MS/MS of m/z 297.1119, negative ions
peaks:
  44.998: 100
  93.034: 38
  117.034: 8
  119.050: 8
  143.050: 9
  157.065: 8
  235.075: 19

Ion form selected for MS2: [M+HCOO]-
Top-ranked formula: C17H16O2
Groups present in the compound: phenol; benzene ring
Annotated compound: (-)-nyasol
Structure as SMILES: C=CC(C=Cc1ccc(O)cc1)c1ccc(O)cc1
Which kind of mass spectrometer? Orbitrap ID-X
Energy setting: NCE 60%
